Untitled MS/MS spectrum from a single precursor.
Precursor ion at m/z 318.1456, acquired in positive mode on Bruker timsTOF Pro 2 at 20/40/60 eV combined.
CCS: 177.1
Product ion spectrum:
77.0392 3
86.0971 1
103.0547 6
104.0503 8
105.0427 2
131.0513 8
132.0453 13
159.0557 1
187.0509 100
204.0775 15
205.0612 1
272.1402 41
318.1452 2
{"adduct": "[M+H]+", "neutral_mass": "317.1376", "formula": "C16H19N3O4", "rdbe": "9", "smiles": "CCC(C)C(NC(=O)c1cc(-c2ccccc2O)[nH]n1)C(=O)O"}
